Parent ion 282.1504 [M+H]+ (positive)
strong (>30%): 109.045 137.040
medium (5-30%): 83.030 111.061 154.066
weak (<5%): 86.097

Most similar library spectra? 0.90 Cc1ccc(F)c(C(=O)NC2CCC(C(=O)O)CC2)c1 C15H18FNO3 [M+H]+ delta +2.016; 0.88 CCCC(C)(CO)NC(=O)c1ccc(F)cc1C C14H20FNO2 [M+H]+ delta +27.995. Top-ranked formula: C15H20FNO3. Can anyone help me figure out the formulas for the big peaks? 154.066 C8H9FNO+, 137.040 C8H6FO+, 111.061 C7H8F+, 109.045 C7H6F+. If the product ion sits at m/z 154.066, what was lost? C7H12O2. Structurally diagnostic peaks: 109.045 = fluorobenzyl. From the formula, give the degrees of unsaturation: 6. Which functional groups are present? carboxylic acid; amide; benzene ring; aryl fluoride. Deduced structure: CCC(CC)(CC(=O)O)NC(=O)c1ccc(F)cc1C. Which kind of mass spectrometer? Bruker timsTOF Pro 2. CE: 40 eV. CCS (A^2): 233.2.
